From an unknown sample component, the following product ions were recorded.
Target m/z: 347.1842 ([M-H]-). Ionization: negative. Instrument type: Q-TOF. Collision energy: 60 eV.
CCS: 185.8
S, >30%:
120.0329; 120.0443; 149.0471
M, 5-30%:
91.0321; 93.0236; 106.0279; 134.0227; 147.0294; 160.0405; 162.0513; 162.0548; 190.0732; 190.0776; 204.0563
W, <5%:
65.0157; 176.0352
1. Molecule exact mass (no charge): 348.1910
2. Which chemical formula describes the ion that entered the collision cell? C16H23N6O3-
3. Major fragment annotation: 190.0732 C8H8N5O-, 149.0471 C6H5N4O-, 147.0294 C6H3N4O-
4. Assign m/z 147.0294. C6H3N4O-
5. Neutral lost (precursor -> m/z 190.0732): C8H15NO2
6. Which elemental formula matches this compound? C16H24N6O3
7. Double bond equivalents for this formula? 8
8. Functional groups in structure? amide, tertiary amine, morpholine, pyrazole, pyrimidine
9. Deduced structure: CC1CN(CCN(C)C(=O)c2n[nH]c3c(=O)n(C)cnc23)CC(C)O1
